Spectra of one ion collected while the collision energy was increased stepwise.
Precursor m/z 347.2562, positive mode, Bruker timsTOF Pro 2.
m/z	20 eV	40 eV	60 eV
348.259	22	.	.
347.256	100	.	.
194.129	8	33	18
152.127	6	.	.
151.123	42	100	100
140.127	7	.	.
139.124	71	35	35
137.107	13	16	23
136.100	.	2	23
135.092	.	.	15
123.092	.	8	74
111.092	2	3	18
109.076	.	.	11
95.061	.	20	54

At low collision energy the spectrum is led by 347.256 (C18H31N6O+); at high energy, 151.123 (C9H15N2+) takes over.
1. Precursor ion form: [M+H]+
2. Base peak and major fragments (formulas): 194.129 C10H16N3O+; 151.123 C9H15N2+; 139.124 C8H15N2+; 137.107 C8H13N2+; 136.100 C8H12N2+; 135.092 C8H11N2+; 123.092 C7H11N2+; 111.092 C6H11N2+
3. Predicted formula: C18H30N6O
4. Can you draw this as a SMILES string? CCc1nn(C)c(CC)c1CNC(=O)NC(C)c1cnn(C(C)C)c1
